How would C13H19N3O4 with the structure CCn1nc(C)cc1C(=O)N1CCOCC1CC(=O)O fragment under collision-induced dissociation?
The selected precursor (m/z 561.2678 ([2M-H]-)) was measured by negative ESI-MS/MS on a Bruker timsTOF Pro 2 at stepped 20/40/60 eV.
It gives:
{280.1313, 100%} [C13H18N3O4-], {236.1398, 32%} [C12H18N3O2-], {81.0455, 6%} [C4H5N2-]
